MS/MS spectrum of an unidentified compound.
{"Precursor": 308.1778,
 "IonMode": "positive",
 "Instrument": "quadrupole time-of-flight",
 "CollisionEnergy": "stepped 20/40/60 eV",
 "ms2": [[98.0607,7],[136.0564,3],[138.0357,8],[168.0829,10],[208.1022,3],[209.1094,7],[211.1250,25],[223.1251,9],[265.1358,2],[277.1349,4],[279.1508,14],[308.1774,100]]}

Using [M+H]+, the arithmetic 308.1778 - 1.0073 gives 307.1705 Da for M.
Within 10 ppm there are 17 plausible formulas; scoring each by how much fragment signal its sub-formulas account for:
C18H26ClNO +0.8 ppm, 78%
C17H26NO2P +1.3 ppm, 78%
C16H22FN3O2 +3.0 ppm, 97%
C11H23ClFN7 +5.8 ppm, 87%
C16H22FN3O2 was retained as the molecular formula: +3.0 ppm, RDBE 7, best fragment agreement.
MS2 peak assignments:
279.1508 C15H20FN2O2+, loss of CH3N
277.1349 C15H18FN2O2+, loss of CH5N
223.1251 C12H16FN2O+, loss of C4H7NO
211.1250 C11H16FN2O+, loss of C5H7NO
209.1094 C11H14FN2O+, loss of C5H9NO
168.0829 C9H11FNO+, loss of C7H12N2O
138.0357 C7H5FNO+, loss of C9H18N2O
98.0607 C5H8NO+, loss of C11H15FN2O
Assign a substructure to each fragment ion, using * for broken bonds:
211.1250 *N1CCN(c2ccc(F)cc2OC)CC1
209.1094 *N1CCN(c2ccc(F)cc2OC)CC1
138.0357 *N(*)c1ccc(F)cc1OC
98.0607 *C(=O)C1CCNC1
Annotation: COc1cc(F)ccc1N1CCN(C(=O)C2CCNC2)CC1, C16H22FN3O2
